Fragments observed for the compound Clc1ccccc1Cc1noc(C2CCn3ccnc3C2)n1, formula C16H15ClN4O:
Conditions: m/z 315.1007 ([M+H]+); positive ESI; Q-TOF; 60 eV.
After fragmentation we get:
# intense (over 30%)
89.0386,106.0528,121.0764,125.0156
# moderate (5 to 30%)
81.0447,90.0462,98.9997,119.0605
# faint (up to 5%)
82.0523,94.0652
